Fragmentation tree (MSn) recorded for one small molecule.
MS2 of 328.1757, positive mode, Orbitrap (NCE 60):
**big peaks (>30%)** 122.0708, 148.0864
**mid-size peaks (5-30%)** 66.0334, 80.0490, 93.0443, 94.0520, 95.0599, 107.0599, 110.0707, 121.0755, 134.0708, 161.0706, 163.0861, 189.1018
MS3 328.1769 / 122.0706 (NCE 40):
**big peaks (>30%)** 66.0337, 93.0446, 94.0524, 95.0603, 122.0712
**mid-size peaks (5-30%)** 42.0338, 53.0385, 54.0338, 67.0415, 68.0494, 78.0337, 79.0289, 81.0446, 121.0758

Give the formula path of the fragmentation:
C17H22N5O2+, minus C11H14N2O2 gives C6H8N3+
{"adduct": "[M+H]+", "formula": "C17H21N5O2", "smiles": "Cc1ccc(N2CC(N(C)C(=O)c3noc4c3CCCC4)C2)nn1"}
